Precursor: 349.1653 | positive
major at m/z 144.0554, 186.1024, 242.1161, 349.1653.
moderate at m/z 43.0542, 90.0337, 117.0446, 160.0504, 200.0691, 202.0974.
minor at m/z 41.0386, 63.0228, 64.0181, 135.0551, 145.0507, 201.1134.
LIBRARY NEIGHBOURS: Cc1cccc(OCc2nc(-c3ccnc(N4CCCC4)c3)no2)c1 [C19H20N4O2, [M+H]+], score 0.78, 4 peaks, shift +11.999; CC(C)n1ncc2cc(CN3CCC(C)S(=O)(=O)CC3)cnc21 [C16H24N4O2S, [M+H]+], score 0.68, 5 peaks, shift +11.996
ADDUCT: [M+H]+
CANDIDATE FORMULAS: C16H25FO7 (-1.2 ppm), C12H21F5N4O2 (-1.3 ppm), C20H20N4O2 (-1.7 ppm), C17H29FO2S2 (-3.7 ppm), C13H25FN6S2 (+4.0 ppm); 30 CHNOPSFCl formulas within 5 ppm
FORMULA: C20H20N4O2
SMILES: CCCn1cnc2cc(-c3noc(COc4cccc(C)c4)n3)ccc21
NAME: 5-{5-[(3-METHYLPHENOXY)METHYL]-1,2,4-OXADIAZOL-3-YL}-1-PROPYL-1H-1,3-BENZODIAZOLE
INSTRUMENT: Orbitrap ID-X, MSn scans merged into one pseudo-MS2
COLLISION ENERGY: merged NCE 20/40/45/60
